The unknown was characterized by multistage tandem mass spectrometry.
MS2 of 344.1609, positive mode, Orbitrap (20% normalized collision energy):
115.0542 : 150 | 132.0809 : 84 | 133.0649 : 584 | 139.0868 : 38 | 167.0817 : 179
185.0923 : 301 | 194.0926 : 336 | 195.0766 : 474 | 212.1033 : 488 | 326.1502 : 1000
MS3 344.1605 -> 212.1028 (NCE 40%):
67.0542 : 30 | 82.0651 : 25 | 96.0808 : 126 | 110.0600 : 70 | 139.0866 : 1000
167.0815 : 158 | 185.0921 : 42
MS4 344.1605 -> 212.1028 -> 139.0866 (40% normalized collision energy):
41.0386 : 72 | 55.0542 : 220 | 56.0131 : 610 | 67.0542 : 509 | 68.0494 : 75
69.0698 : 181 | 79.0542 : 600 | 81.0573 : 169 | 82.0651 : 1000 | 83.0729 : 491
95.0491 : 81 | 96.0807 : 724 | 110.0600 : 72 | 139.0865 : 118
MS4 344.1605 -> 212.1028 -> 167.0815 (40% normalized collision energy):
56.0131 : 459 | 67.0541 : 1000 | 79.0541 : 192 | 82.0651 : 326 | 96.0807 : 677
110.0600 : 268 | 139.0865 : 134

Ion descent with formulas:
C18H22N3O4+ -(C9H8O)-> C9H14N3O3+ -(C2H3NO2)-> C7H11N2O+
C18H22N3O4+ -(C9H8O)-> C9H14N3O3+ -(CH3NO)-> C8H11N2O2+
1. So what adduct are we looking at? [M+H]+
2. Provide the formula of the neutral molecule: C18H21N3O4
3. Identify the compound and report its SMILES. O=C(CN1C(=O)NC2(CCCC2)C1=O)NC1c2ccccc2CC1O
